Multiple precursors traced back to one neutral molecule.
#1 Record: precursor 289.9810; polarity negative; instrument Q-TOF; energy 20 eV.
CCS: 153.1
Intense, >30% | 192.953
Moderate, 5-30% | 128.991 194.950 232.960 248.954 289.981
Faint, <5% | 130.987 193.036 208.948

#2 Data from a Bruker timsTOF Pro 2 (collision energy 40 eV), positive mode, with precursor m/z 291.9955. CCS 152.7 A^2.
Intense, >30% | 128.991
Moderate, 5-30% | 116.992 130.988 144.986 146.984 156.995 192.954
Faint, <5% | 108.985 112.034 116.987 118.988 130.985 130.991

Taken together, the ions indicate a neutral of 290.9883 from 289.9810 as [M-H]-, 290.9882 from 291.9955 as [M+H]+.
Q: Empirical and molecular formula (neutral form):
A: C9H7ClFN3O3S
Q: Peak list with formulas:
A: from the [M+H]+ precursor, 128.991 C6H3ClF+
Q: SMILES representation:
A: Cc1nonc1NS(=O)(=O)c1ccc(F)cc1Cl
